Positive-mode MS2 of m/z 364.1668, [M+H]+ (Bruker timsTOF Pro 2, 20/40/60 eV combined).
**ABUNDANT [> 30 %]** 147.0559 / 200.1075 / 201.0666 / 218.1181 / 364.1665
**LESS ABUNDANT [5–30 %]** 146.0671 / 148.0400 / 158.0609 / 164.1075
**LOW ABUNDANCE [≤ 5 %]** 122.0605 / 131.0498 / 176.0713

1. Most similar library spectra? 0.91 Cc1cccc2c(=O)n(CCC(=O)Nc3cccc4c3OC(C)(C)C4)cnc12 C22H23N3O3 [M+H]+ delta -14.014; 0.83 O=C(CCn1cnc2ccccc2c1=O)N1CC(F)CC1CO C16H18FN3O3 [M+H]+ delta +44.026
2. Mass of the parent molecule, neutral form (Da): 363.1583
3. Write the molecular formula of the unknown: C21H21N3O3
4. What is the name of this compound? N-(2,2-dimethyl-2,3-dihydro-1-benzofuran-7-yl)-3-(4-oxo-3,4-dihydroquinazolin-3-yl)propanamide
5. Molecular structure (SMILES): CC1(C)Cc2cccc(NC(=O)CCn3cnc4ccccc4c3=O)c2O1
